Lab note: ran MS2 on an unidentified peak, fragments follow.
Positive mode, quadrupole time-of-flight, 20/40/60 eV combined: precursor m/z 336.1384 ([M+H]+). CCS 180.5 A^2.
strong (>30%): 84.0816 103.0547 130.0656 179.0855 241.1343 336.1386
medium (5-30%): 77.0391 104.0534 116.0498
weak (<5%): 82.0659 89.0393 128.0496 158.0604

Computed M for [M+H]+: 336.1384 - 1.0073 = 335.1311
Candidate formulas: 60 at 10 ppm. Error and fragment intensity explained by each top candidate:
C16H21N3O3S +2.3 ppm, 100%
C17H14FN7 +4.9 ppm, 99%
C14H18FN7S -5.1 ppm, 100%
The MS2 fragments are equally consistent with C16H21N3O3S and with C14H18FN7S; C16H21N3O3S is the formula (+2.3 ppm, RDBE 8).
Here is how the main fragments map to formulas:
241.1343 C15H17N2O+, loss of CH5NO2S
130.0656 C9H8N+, loss of C7H14N2O3S
116.0498 C8H6N+, loss of C8H16N2O3S
104.0534 C4H10NS+, loss of C12H12N2O3
103.0547 C8H7+, loss of C8H15N3O3S
84.0816 C5H10N+, loss of C11H12N2O3S; tetrahydropyridinium (piperidine type)
77.0391 C6H5+, loss of C10H17N3O3S; phenyl
Cleavage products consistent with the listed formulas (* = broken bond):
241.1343 *C1CCN(C(=O)CCc2ccc(C#N)cc2)CC1
130.0656 *CCc1ccc(C#N)cc1
116.0498 *Cc1ccc(C#N)cc1
103.0547 *CCc1ccc(*)cc1
Everything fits CS(=O)(=O)NC1CCN(C(=O)CCc2ccc(C#N)cc2)CC1, a C16H21N3O3S molecule.
